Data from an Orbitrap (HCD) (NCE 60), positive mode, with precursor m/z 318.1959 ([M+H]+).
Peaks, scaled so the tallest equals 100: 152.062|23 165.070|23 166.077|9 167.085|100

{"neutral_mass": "317.1892", "formula": "C21H23N3", "rdbe": "12", "smiles": "n1(CC2CN(C(c3ccccc3)c3ccccc3)C2)cc(C)cn1"}
